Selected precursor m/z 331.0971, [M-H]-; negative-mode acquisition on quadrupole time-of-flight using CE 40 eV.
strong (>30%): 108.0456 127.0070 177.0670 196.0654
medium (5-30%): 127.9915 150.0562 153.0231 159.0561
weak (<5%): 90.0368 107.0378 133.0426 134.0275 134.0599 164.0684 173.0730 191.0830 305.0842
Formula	C16H17ClN4O2
Groups	amide, pyridine, piperazine, aryl chloride
Smiles	Cc1ccc(C(=O)N2CCN(c3ccc(Cl)cn3)CC2)c(=O)[nH]1
Name	3-[4-(5-chloropyridin-2-yl)piperazine-1-carbonyl]-6-methyl-1,2-dihydropyridin-2-one
